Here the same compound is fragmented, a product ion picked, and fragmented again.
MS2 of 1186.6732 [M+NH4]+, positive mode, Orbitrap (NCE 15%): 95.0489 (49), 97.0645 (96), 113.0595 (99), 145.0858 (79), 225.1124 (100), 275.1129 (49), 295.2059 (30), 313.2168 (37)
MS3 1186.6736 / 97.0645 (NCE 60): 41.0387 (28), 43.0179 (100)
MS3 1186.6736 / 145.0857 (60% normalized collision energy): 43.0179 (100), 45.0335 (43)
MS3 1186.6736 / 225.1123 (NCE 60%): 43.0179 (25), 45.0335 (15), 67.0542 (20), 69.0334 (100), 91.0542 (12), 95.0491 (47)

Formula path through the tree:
C60H100NO22+, minus C54H91NO21 gives C6H9O+
Question: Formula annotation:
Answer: C60H96O22
Question: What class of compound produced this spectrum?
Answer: Steroids and steroid derivatives
Question: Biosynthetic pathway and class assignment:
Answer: Terpenoids / Steroids
Question: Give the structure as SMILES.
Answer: CC=C(C)C(=O)OC1CC2C(CC=C3CC(OC4CC(OC)C(OC5CC(OC)C(OC6CC(OC)C(OC7CC(OC)C(OC8OC(CO)C(O)C(O)C8O)C(C)O7)C(C)O6)C(C)O5)C(C)O4)CCC32C)C2(O)CCC(C(C)=O)C12C
Question: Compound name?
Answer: Hoodigoside I
